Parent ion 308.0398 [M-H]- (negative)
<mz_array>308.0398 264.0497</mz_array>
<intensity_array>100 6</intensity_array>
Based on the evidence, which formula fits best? C14H12FNO4S. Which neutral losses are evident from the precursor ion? CO2 (carbon dioxide) to 264.0497. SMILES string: Cc1cccc(S(=O)(=O)Nc2ccc(C(=O)O)c(F)c2)c1. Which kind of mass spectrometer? Orbitrap ID-X. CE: NCE 20%.
